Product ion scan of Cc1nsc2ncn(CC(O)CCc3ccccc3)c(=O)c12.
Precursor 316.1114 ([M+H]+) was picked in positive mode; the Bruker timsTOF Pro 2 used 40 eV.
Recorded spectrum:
peak_mz | Height | ion
168.0233 | 1.00 | C6H6N3OS+
141.0118 | 0.19 | 
91.0552 | 0.12 | C7H7+
131.0867 | 0.11 | C10H11+
126.9962 | 0.10 | 
170.0184 | 0.04 | 
